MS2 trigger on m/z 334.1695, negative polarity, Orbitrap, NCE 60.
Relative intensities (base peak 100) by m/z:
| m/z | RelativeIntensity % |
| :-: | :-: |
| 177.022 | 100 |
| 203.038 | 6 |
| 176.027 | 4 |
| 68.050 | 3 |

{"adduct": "[M-H]-", "formula": "C18H26ClN3O", "fragments": "203.038 C11H8ClN2-; 177.022 C9H6ClN2-; 176.027 C10H7ClN-; 68.050 C4H6N-", "smiles": "N(c1ccnc2cc(Cl)ccc12)C(C)CCCN(CC)CCO", "name": "Hydroxychloroquine"}
